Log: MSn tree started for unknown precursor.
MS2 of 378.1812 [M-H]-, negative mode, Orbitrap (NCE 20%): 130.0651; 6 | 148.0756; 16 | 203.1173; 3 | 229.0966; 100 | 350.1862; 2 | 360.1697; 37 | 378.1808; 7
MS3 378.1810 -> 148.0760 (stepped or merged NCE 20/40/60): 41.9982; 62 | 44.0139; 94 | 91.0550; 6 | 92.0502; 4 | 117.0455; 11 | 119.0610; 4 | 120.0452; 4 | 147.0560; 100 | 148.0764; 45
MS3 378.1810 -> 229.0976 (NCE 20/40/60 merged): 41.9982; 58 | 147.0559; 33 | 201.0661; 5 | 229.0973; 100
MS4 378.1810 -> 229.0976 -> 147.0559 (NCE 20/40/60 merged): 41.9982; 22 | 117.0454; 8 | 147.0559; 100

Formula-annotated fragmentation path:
C22H24N3O3- -(C13H14N2O2)-> C9H10NO-
C22H24N3O3- -(C9H11NO)-> C13H13N2O2- -(C5H6O)-> C8H7N2O-
Q: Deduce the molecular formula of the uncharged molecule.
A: C22H25N3O3
Q: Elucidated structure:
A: O=C(NCc1cccc(NC(=O)C2CCC2)c1)NC1c2ccccc2CC1O
